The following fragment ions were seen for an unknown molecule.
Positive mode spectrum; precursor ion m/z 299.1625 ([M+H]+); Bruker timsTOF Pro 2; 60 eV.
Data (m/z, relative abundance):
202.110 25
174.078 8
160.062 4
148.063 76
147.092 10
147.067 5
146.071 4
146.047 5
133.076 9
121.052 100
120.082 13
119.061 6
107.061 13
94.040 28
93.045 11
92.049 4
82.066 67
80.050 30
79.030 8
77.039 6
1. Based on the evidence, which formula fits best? C15H18N6O
2. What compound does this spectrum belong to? N-(but-2-yn-1-yl)-1-{[1,2,4]triazolo[4,3-b]pyridazin-6-yl}piperidine-4-carboxamide
3. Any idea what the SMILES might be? CC#CCNC(=O)C1CCN(c2ccc3nncn3n2)CC1
